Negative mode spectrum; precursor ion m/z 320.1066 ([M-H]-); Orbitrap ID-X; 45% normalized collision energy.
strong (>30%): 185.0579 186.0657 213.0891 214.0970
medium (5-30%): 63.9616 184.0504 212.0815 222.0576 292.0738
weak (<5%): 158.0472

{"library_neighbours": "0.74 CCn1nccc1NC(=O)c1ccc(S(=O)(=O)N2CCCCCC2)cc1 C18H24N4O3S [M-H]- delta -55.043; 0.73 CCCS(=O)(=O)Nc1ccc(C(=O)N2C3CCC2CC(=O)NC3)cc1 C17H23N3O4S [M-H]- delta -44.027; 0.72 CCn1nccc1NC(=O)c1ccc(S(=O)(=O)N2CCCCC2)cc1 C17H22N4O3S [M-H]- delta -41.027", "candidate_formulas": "C12H17F2N3O5 (+0.8 ppm), C15H19N3O3S (-2.6 ppm), C13H13F2N7O (-3.4 ppm); 27 CHNOPSFCl formulas within 5 ppm", "formula": "C15H19N3O3S", "fragments": "214.0970 C12H12N3O-, 213.0891 C12H11N3O-, 185.0579 C10H7N3O-", "smiles": "CCCS(=O)(=O)Nc1cccc(-c2ccc(OCC)nn2)c1"}
